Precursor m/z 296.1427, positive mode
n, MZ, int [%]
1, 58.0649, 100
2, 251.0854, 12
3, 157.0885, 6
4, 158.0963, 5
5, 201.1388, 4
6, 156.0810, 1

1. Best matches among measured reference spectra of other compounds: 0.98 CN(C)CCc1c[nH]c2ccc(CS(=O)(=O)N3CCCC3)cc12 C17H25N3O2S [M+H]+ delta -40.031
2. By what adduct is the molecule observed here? [M+H]+
3. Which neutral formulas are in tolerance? C14H21N3O2S (-0.1 ppm), C14H18F5N (-1.8 ppm), C9H22ClN7S (+2.8 ppm), C9H16F3N7O (-4.8 ppm); 10 CHNOPSFCl formulas within 5 ppm
4. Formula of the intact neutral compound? C14H21N3O2S
5. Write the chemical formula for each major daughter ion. 251.0854 C12H15N2O2S+; 201.1388 C13H17N2+; 158.0963 C11H12N+; 157.0885 C11H11N+; 58.0649 C3H8N+
6. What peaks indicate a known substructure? 58.0649 = dimethyliminium
7. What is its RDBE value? 6
8. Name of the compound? sumatriptan
9. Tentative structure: CNS(=O)(=O)Cc1ccc2[nH]cc(CCN(C)C)c2c1
10. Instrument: Orbitrap ID-X
11. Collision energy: NCE 30%
